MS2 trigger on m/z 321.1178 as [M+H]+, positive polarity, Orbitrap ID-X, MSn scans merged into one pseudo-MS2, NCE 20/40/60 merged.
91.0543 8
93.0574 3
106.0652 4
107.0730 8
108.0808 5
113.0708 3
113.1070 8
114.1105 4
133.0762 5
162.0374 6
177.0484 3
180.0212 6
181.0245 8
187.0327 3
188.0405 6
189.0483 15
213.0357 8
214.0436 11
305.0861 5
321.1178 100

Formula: C18H16N4S
Fragments: 305.0861 C17H13N4S+, 214.0436 C11H8N3S+, 213.0357 C11H7N3S+, 108.0808 C7H10N+, 107.0730 C7H9N+, 106.0652 C7H8N+, 93.0574 C6H7N+, 91.0543 C7H7+
Rdbe: 13
Groups: aniline nitrogen; benzene ring; pyridine; thiophene; pyrimidine
Smiles: Cc1cccc(Nc2ncnc3c2sc2c(C)cc(C)nc23)c1
